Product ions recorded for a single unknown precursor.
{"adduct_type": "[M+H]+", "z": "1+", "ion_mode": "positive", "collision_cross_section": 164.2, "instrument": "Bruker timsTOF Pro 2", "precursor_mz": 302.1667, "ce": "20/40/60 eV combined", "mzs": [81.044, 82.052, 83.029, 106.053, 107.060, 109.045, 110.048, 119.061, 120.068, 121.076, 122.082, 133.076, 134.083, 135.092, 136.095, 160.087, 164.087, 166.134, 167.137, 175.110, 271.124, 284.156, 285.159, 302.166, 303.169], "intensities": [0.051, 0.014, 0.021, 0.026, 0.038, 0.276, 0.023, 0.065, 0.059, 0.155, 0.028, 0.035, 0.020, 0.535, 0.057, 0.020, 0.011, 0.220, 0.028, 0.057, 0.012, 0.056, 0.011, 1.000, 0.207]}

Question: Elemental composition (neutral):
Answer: C17H20FN3O
Question: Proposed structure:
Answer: c1cc(F)ccc1CC(=O)N(C)CC1CCn2ccnc2C1
Question: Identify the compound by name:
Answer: 2-(4-fluorophenyl)-N-({5H,6H,7H,8H-imidazo[1,2-a]pyridin-7-yl}methyl)-N-methylacetamide
